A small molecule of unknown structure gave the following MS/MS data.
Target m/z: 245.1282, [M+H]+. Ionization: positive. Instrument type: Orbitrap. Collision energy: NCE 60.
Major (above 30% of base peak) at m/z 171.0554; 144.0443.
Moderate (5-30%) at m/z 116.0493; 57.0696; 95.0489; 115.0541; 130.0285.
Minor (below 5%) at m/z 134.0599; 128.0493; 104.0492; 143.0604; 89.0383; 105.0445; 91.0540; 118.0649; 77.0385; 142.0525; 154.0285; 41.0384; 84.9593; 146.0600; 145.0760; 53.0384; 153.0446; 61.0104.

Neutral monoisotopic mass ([M+H]+): 245.1282 - 1.0073 = 244.1209 Da
5 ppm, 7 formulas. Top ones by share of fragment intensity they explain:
C14H16N2O2 -1.0 ppm, 98%
C6H18ClFN6O -2.2 ppm, 69%
C9H17ClN6 +2.5 ppm, 68%
On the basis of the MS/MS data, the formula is C14H16N2O2 (-1.0 ppm; 8 rings and double bonds).
Breaking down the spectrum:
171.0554 C10H7N2O+, loss of C4H10O
134.0599 C8H8NO+, loss of C6H9NO
130.0285 C8H4NO+, loss of C6H13NO
128.0493 C9H6N+, loss of C5H11NO2
57.0696 C4H9+, loss of C10H8N2O2; butyl cation
Cleavage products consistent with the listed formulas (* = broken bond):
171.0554 *C(=O)c1cnn(*)c1-c1ccccc1
57.0696 *C(C)(C)C
Verdict: 1-tert-butyl-5-phenyl-1H-pyrazole-4-carboxylic acid, formula C14H16N2O2, SMILES CC(C)(C)n1ncc(C(=O)O)c1-c1ccccc1.
